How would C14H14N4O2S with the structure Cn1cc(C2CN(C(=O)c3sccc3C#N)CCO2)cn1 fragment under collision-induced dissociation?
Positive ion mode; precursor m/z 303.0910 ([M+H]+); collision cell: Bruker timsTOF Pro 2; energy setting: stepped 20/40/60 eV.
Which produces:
83.0604 (12, C4H7N2+), 135.9855 (100, C6H2NOS+), 136.0875 (12, C7H10N3+), 177.0484 (18, C9H9N2S+), 179.0288 (10, C8H7N2OS+), 216.0592 (25, C11H10N3S+), 221.0383 (14, C10H9N2O2S+), 303.0913 (37, C14H15N4O2S+)
Ion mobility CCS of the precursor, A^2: 160.9
